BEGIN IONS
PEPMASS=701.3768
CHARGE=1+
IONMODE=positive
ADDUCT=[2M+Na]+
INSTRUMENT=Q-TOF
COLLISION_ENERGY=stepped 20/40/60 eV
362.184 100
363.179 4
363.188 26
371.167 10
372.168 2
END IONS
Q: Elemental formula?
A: C20H25N3O2
Q: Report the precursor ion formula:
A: C40H50N6NaO4+
Q: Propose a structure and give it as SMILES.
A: O=C(c1ccnn1C1CCOCC1)N1CCC(Cc2ccccc2)C1
